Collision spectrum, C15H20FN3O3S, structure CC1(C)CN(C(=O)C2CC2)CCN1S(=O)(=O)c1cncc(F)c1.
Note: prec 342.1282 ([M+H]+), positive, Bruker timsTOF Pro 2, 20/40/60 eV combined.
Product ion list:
STRONG (> 30 %): [274.103 [C11H17FN3O2S+], 342.129 [C15H21FN3O3S+]]
MEDIUM (5–30 %): [69.034 [C4H5O+], 96.025 [C5H3FN+], 127.036, 166.122 [C10H16NO+], 203.029 [C7H8FN2O2S+], 276.099]
WEAK (≤ 5 %): [84.081 [C5H10N+], 230.039 [C8H9FN3O2S+], 290.122]
CCS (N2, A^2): 174.2
